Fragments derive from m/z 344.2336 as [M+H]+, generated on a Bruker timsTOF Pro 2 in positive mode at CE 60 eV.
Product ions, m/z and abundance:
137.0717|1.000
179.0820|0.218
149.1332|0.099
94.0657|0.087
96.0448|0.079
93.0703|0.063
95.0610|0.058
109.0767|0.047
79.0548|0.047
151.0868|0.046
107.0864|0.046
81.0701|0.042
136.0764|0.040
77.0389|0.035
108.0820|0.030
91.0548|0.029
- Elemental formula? C20H29N3O2
- Structure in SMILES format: Cc1nc(=O)[nH]c(C)c1CCC(=O)NCC1C2CC3CC(C2)CC1C3
